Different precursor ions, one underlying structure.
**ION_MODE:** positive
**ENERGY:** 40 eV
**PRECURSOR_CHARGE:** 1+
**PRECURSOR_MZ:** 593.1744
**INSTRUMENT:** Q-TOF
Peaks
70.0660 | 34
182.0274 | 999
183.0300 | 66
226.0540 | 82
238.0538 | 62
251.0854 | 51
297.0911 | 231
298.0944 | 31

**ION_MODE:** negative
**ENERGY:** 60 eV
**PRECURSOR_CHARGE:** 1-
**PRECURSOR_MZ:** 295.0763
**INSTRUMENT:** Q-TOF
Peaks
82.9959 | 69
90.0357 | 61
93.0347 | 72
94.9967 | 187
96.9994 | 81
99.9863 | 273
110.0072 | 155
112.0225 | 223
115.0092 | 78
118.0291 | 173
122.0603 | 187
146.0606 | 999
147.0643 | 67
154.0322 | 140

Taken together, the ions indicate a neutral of 296.0836 from 593.1744 as [2M+H]+; 296.0836 from 295.0763 as [M-H]-.
{"formula": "C13H16N2O4S", "fragments": "from the [M-H]- precursor, 154.0322 C7H8NOS-, 112.0225 C5H6NS-, 110.0072 C5H4NS-, 96.9994 C4H3NS-, 94.9967 C5H3S-", "smiles": "CC(=O)NCc1ccc(C(=O)N2CCCC2C(=O)O)s1"}
